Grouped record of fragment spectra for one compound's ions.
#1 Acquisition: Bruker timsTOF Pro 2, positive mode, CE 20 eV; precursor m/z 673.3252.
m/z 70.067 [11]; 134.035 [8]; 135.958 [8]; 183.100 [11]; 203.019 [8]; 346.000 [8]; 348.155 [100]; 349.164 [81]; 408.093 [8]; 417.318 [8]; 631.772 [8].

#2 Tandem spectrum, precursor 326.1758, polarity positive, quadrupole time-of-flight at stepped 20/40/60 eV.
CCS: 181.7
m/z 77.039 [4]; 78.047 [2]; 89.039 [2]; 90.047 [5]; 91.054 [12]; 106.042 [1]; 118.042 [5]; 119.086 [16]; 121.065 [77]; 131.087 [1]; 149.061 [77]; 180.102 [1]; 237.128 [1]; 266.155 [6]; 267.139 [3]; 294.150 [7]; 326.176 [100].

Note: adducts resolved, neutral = 325.1680 from 673.3252 as [2M+Na]+; 325.1685 from 326.1758 as [M+H]+.
{"formula": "C20H23NO3", "fragments": "from the [M+H]+ precursor, 294.150 C19H20NO2+, 149.061 C9H9O2+, 121.065 C8H9O+, 119.086 C9H11+, 91.054 C7H7+", "smiles": "COC(=O)c1ccc(CN(C)C(=O)C(C)(C)c2ccccc2)cc1"}
